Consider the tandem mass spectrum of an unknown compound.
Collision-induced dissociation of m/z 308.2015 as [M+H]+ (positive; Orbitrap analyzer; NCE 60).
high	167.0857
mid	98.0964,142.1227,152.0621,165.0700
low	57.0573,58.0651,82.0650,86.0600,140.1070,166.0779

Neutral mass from [M+H]+: 308.2015 - 1.0073 = 307.1942 Da.
For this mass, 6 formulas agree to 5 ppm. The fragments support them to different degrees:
C13H27ClFN5 +1.0 ppm, 6%
C18H26FNO2 -1.7 ppm, 17%
C21H25NO +2.0 ppm, 100%
C11H23F2N7O +3.3 ppm, 90%
C13H29N3O3S +4.1 ppm, 17%
The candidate C21H25NO wins on explained fragment intensity; error +2.0 ppm, RDBE 10.
Candidate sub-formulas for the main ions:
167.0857 C13H11+, loss of C8H15NO
166.0779 C13H10+, loss of C8H16NO
165.0700 C13H9+, loss of C8H17NO
142.1227 C8H16NO+, loss of C13H10
140.1070 C8H14NO+, loss of C13H12
98.0964 C6H12N+, loss of C15H14O
Bond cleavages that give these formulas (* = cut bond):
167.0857 *C(c1ccccc1)c1ccccc1
166.0779 *C(c1ccccc1)c1ccccc1
165.0700 *C(c1ccccc1)c1ccccc1
142.1227 *OC1CC2CCC(C1)N2C
Conclusion: benztropine, C21H25NO, CN1C2CCC1CC(OC(c1ccccc1)c1ccccc1)C2.
Class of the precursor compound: Benzene and substituted derivatives / Diphenylmethanes
